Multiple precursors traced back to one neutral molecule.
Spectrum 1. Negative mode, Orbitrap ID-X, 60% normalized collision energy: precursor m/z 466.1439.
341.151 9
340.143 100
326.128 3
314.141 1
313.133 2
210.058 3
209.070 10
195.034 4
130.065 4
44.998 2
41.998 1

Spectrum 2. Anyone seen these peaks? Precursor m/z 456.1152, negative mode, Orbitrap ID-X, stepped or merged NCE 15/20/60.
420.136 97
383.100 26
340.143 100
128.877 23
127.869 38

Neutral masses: 421.1457 from 466.1439 as [M+HCOO]-, 421.1458 from 456.1152 as [M+Cl]-.
Formula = C23H23N3O3S
Smiles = CS(=O)(=O)N1CCCc2cc(C(=O)Nc3ccc(Cc4ccncc4)cc3)ccc21
Name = 1-(methylsulfonyl)-N-[4-(pyridin-4-ylmethyl)phenyl]-1,2,3,4-tetrahydroquinoline-6-carboxamide
